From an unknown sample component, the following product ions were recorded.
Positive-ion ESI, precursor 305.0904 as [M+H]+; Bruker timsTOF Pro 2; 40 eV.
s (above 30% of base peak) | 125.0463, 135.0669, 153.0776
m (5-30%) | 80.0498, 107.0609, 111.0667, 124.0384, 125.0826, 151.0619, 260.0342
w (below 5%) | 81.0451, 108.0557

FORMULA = C13H13ClN6O
SMILES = CCNc1n[nH]c(N)c1-c1nc(-c2cccc(Cl)c2)no1
